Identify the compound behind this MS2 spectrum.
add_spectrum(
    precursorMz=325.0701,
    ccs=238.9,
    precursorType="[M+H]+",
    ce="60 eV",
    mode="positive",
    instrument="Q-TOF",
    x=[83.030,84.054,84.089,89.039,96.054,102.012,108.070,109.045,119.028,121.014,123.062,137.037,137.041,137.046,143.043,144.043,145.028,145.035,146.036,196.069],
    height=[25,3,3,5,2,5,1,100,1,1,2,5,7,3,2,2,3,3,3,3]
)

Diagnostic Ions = 109.045 = fluorobenzyl
Formula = C16H14F2O3S
Rdbe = 9
Smiles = C1OCc2cc(F)cc(CS(=O)Cc3ccccc3F)c2O1
